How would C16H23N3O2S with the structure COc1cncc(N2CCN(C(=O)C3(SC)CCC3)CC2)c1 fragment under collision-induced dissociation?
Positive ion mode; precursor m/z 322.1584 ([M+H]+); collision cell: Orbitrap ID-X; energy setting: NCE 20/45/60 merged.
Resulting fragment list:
44.9793,6.4
55.0541,4.2
57.9870,4.6
61.0105,6.3
73.0104,82.1
101.0418,65.4
137.0707,30.3
151.0863,12.1
192.1131,9.4
194.1287,23.6
294.1272,20.0
322.1581,100.0
